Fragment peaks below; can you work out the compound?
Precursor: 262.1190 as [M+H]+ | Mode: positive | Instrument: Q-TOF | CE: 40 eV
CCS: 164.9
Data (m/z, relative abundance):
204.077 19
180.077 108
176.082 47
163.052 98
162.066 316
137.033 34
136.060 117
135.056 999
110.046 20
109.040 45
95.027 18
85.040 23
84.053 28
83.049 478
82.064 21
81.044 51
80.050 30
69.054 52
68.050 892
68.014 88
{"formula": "C13H15N3O3", "smiles": "C=C1COCC1NC(=O)c1cc(=O)[nH]c(C2CC2)n1"}
